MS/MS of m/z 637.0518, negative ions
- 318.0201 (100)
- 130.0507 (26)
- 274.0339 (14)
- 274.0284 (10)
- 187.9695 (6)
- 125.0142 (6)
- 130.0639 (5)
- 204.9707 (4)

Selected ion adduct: [2M-H]-. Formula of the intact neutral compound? C12H14ClNO5S. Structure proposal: OC(=O)C1COCCN1S(=O)(=O)Cc1ccccc1Cl. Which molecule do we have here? 4-[(2-chlorophenyl)methanesulfonyl]morpholine-3-carboxylic acid. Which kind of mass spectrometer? Bruker timsTOF Pro 2. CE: 20/40/60 eV combined. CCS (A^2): 232.5.
